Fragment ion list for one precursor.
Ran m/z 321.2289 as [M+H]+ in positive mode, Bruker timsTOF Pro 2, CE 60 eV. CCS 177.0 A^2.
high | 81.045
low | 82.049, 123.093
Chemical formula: C17H28N4O2. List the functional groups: amide; tertiary amine; pyrazole. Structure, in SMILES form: CC(C)n1cc(CN2CCCN(C(=O)C3CCOC3)CC2)cn1.
